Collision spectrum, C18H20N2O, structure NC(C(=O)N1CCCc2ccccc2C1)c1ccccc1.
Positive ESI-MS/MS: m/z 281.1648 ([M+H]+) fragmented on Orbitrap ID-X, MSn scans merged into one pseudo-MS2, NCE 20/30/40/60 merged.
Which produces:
# Abundant [above 30% of base peak]
105.0697 [C8H9+] 106.0650 [C7H8N+] 146.0962 [C10H12N+] 236.1436 [C17H18N+]
# Less abundant [5-30%]
79.0541 [C6H7+] 91.0541 [C7H7+] 117.0573 [C8H7N+] 117.0697 [C9H9+] 118.0650 [C8H8N+] 128.0619 [C10H8+] 129.0697 [C10H9+] 130.0650 [C9H8N+] 131.0854 [C10H11+] 148.1119 [C10H14N+] 264.1388 [C18H18NO+] 281.1656 [C18H21N2O+]
